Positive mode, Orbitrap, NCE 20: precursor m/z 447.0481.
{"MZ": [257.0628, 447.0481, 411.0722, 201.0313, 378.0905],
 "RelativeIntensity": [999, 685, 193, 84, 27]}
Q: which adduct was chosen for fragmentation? [M+H]+
Enter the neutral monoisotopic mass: 446.0413
Candidate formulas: C22H19ClO4S2 (-1.1 ppm), C14H21Cl2FN4O3S2 (-1.8 ppm), C10H8ClF5N10O3 (+4.2 ppm), C14H17F3N2O7S2 (-4.7 ppm), C9H16Cl2F4N8O2S (-4.9 ppm); 203 CHNOPSFCl formulas within 5 ppm
What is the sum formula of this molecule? C22H19ClO4S2
Assign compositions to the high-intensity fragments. 411.0722 C22H19O4S2+; 257.0628 C15H13O2S+
Ontology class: Benzenoids > Benzene and substituted derivatives > Benzenesulfonyl compounds
Top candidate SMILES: CS(=O)(=O)c1ccc(C(=O)C2=C(Sc3ccccc3)C3CCC(C3)C2=O)c(Cl)c1
Which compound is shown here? Benzobicyclon
